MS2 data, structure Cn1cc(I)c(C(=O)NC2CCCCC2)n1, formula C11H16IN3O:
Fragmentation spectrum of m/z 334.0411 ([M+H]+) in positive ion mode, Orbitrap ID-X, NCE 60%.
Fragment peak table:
- (234.9362 100)
- (55.0540 13)
- (80.0366 6)
- (108.0315 6)
- (83.0852 3)
